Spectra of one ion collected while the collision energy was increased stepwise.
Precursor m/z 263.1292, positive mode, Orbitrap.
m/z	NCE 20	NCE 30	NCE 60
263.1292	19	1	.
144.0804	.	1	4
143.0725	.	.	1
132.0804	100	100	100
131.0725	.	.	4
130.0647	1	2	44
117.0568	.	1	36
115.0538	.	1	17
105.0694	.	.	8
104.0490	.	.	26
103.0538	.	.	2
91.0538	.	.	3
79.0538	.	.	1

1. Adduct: [M+H]+
2. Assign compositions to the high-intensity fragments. 132.0804 C9H10N+; 130.0647 C9H8N+; 117.0568 C8H7N+; 115.0538 C9H7+; 104.0490 C7H6N+
3. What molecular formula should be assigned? C16H14N4
4. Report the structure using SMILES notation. N#Cc1cccc(N2CCC=C(c3ccncc3)C2)n1
